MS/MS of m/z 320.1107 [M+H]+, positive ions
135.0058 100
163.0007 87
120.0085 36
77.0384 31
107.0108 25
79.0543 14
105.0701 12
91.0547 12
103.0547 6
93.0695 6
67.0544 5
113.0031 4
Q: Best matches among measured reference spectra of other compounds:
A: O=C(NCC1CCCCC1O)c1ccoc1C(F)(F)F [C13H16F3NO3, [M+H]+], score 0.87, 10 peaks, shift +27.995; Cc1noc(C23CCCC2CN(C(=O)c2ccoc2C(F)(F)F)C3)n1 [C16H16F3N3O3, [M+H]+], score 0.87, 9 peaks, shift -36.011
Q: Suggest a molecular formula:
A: C14H16F3NO4
Q: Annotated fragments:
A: 163.0007 C6H2F3O2+, 135.0058 C5H2F3O+, 120.0085 C6H2NO2+
Q: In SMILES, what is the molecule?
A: O=C(NC1CC(O)C12CCOCC2)c1ccoc1C(F)(F)F
Q: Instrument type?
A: Bruker timsTOF Pro 2
Q: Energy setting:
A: 60 eV
Q: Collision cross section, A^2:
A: 160.9
